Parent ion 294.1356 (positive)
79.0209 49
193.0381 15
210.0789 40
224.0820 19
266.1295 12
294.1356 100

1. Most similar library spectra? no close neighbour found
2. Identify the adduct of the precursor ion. [M+H-H2O]+
3. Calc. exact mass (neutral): 311.1382
4. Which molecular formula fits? C16H17N5O2
5. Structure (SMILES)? CCCn1nnc(NC(=O)COc2ccc3ccccc3c2)n1
6. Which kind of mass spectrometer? Orbitrap ID-X
7. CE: NCE 20
